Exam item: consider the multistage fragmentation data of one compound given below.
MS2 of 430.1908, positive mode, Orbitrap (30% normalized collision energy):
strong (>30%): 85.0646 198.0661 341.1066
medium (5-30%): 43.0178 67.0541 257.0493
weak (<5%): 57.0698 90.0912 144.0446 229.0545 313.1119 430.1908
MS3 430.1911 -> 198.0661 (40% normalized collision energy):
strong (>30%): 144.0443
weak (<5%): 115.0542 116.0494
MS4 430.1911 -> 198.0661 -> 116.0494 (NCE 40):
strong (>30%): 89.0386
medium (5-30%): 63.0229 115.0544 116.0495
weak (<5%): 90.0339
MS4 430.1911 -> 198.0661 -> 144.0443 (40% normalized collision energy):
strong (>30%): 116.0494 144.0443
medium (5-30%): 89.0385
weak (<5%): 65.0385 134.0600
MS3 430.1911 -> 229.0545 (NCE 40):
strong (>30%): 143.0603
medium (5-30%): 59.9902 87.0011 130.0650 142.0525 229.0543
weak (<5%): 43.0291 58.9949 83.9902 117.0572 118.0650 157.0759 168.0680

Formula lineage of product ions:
C21H28N5O3S+ -(C10H19NO3)-> C11H9N4S+
Adduct	[M+H]+
Formula	C21H27N5O3S
Smiles	COCCCNC(=O)CSc1nnc(-c2c[nH]c3ccccc23)n1CC1CCCO1
